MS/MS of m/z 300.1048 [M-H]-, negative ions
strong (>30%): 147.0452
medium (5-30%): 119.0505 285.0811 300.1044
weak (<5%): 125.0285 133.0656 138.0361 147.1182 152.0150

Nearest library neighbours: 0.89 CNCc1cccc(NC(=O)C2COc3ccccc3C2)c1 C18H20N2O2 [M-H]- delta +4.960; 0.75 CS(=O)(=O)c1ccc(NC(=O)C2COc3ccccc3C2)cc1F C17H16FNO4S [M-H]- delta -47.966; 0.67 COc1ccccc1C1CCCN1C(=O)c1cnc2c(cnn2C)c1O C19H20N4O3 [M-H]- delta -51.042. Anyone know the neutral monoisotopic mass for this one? 301.1114. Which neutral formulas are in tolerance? C17H16FNO3 (+2.2 ppm), C11H18F3NO5 (-5.4 ppm), C11H25Cl2N3S (-8.5 ppm); 39 CHNOPSFCl formulas within 10 ppm. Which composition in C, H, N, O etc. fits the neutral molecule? C17H16FNO3. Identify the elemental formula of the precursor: C17H15FNO3-. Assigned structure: COc1ccc(NC(=O)C2COc3ccccc3C2)cc1F. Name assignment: N-(3-fluoro-4-methoxyphenyl)-3,4-dihydro-2H-1-benzopyran-3-carboxamide. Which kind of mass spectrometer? Bruker timsTOF Pro 2. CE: 20 eV. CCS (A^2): 172.6.
